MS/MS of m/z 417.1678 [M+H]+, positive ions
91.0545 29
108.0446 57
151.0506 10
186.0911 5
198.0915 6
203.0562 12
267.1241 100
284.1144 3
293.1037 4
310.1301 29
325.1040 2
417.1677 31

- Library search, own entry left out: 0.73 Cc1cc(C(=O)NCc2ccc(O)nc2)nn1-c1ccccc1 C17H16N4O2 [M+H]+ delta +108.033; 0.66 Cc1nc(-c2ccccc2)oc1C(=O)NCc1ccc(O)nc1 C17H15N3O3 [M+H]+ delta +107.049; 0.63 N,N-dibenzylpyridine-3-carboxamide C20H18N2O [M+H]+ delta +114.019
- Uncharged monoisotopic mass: 416.1597
- Top-ranked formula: C22H20N6O3
- Structural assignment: Cc1c(C(=O)NCc2cccnc2OCc2ccccc2)cnn1-c1ccc(=O)[nH]n1
- Which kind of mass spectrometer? Bruker timsTOF Pro 2
- Energy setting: 20 eV
- Collision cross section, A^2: 203.5
